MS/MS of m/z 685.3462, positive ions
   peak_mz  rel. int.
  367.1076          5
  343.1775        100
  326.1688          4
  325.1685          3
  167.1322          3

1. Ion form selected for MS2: [2M+H]+
2. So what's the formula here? C18H22N4O3
3. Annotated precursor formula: C36H45N8O6+
4. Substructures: amide; benzene ring; piperidine
5. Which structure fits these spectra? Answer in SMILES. Cn1cnnc1C1CCN(C(=O)Cc2ccc3c(c2)OCCO3)CC1
6. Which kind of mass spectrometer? Bruker timsTOF Pro 2
7. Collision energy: 40 eV
8. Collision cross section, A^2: 249.8
